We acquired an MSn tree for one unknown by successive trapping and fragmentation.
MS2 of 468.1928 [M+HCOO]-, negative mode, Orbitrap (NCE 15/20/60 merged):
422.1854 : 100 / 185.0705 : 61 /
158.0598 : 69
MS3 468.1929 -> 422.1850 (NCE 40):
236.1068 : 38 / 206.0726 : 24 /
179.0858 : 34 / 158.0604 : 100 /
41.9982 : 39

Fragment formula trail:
C28H26N3O4- -(CH2O2)-> C27H24N3O2-
Suggest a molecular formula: C27H25N3O2. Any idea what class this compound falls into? Isoquinolines and derivatives / Isoquinolones and derivatives. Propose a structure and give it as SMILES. O=C1c2ccccc2C(C(=O)NCCc2c[nH]c3ccccc23)C(c2ccccc2)N1C.
